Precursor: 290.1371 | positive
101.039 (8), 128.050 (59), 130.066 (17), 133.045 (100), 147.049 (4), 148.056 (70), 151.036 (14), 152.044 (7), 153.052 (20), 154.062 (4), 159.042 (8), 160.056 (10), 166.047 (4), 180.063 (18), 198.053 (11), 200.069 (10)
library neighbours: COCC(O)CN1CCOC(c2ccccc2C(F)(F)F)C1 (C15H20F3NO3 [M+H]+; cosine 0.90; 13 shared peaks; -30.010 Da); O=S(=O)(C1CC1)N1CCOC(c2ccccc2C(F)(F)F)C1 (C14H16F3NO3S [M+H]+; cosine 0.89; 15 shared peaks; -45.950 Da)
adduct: [M+H]+
candidate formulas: C9H16FN7O3 (-0.1 ppm), C7H18F3N7S (+0.6 ppm), C17H20FNS (-0.8 ppm), C14H18F3NO2 (+3.0 ppm), C11H22F3NO2S (-8.7 ppm); 24 CHNOPSFCl formulas within 10 ppm
formula: C14H18F3NO2
precursor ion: C14H19F3NO2+
name: 3-{2-[2-(trifluoromethyl)phenyl]morpholin-4-yl}propan-1-ol
smiles: OCCCN1CCOC(c2ccccc2C(F)(F)F)C1
instrument: Bruker timsTOF Pro 2
collision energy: 60 eV
ccs: 158.6
